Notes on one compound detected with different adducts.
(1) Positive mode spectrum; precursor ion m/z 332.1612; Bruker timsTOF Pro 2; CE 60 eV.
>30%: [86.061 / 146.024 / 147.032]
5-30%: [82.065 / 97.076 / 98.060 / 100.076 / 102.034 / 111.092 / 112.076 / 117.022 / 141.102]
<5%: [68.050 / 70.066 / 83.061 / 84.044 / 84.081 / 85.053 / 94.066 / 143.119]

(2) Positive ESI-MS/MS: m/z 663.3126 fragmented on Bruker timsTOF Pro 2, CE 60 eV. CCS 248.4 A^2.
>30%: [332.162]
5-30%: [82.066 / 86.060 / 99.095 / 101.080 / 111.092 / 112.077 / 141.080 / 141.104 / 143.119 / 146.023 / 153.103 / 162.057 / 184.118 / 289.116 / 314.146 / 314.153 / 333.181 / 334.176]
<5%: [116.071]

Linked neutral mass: 331.1539 from 332.1612 as [M+H]+, 331.1527 from 663.3126 as [2M+H]+
Suggest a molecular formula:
C17H21N3O4
Peak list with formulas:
from the [2M+H]+ precursor, 332.162 C17H22N3O4+, 153.103 C8H13N2O+, 143.119 C7H15N2O+, 141.104 C7H13N2O+, 86.060 C4H8NO+
Propose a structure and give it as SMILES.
COc1cc(C#N)ccc1OCC(=O)N1CCN2CCOCC2C1
